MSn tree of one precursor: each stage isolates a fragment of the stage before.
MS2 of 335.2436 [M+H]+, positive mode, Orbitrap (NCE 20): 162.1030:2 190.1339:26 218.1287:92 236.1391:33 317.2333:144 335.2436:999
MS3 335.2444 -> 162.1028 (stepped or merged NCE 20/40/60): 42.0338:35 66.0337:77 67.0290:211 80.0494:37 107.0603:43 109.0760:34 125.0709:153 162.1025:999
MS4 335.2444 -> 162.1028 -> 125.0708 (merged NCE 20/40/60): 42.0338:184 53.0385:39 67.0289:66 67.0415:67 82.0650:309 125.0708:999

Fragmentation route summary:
C18H31N4O2+ -(C9H19NO2)-> C9H12N3+
formula: C18H30N4O2
smiles: CCC(C)C(CO)NC(=O)C1CCCN(c2nc(C)cc(C)n2)C1
